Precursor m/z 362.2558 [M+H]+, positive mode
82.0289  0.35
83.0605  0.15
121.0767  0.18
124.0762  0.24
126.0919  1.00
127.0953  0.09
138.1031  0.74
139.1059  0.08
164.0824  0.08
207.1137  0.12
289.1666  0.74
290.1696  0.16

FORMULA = C19H31N5O2
GROUPS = amide, urea, piperidine, pyrazole
SMILES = Cc1cnn(C2CN(C(=O)CC3CCCN(C(=O)NCC(C)C)C3)C2)c1
INSTRUMENT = Bruker timsTOF Pro 2
COLLISION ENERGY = 40 eV
CCS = 196.5
